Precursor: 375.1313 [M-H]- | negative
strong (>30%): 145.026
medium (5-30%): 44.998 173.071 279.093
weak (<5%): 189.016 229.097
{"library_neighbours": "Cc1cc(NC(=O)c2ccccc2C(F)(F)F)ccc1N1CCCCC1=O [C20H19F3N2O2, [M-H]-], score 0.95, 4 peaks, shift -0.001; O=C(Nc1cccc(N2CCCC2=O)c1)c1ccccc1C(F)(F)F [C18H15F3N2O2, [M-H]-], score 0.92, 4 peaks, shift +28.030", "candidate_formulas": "C19H30Cl2OS (-2.3 ppm), C11H21FN10S2 (+2.6 ppm), C20H19F3N2O2 (-3.4 ppm), C12H29ClN4O3S2 (+4.3 ppm); 57 CHNOPSFCl formulas within 5 ppm", "formula": "C20H19F3N2O2", "smiles": "CCC(=O)N1CCCc2ccc(NC(=O)c3ccccc3C(F)(F)F)cc21", "instrument": "Orbitrap ID-X", "collision_energy": "NCE 45"}
